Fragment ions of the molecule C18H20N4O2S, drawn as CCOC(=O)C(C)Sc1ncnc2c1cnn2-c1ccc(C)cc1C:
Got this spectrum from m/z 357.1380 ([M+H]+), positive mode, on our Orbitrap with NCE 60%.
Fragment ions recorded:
'230.074' '100'
'283.101' '77' C15H15N4S+
'257.085' '75' C13H13N4S+
'213.048' '39'
'203.063' '36'
'255.070' '31' C13H11N4S+
'196.087' '26'
'241.054' '25' C12H9N4S+
'105.069' '21' C8H9+
'223.098' '16' C13H11N4+
'249.113' '16'
'169.076' '14'
'251.129' '12'
'171.091' '11'
'147.091' '11'
'197.094' '10'
